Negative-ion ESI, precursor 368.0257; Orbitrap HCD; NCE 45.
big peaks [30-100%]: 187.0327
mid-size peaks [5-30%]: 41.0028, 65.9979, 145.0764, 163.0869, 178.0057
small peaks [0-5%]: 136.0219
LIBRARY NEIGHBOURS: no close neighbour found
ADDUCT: [M-H]-
NEUTRAL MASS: 369.0339
CANDIDATE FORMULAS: C19H4F5N3 (+1.2 ppm), C18H12ClN3O2S (-2.4 ppm), C11H17ClF4NO2PS (-3.4 ppm), C13H14F3NO4S2 (+3.6 ppm); 75 CHNOPSFCl formulas within 5 ppm
FORMULA: C18H12ClN3O2S
GROUPS: amide, nitrile, benzene ring, thiophene, aryl chloride
SMILES: c12sc(NC(=O)c3cc(-c4ccccc4Cl)on3)c(C#N)c1CCC2
